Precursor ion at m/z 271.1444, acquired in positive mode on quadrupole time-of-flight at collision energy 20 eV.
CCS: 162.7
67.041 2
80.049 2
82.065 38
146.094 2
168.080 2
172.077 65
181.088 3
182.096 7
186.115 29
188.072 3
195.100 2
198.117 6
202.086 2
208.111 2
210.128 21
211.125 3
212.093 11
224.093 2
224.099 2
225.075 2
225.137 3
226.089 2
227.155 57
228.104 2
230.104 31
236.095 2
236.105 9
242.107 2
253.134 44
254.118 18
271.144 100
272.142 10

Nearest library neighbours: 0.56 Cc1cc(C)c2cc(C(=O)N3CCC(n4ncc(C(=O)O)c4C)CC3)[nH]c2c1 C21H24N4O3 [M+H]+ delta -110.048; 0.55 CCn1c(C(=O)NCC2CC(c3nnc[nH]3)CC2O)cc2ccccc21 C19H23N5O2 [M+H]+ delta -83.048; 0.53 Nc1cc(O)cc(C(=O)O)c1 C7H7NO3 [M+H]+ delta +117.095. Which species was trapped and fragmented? [M+H]+. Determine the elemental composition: C16H18N2O2. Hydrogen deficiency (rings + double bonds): 9. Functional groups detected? amide, benzene ring, indole. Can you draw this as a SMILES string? O1CC2CC2(NC(=O)c2cc3c(CC)cccc3[nH]2)C1. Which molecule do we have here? rac-4-ethyl-N-[(1R,5R)-3-oxabicyclo[3.1.0]hexan-1-yl]-1H-indole-2-carboxamide.
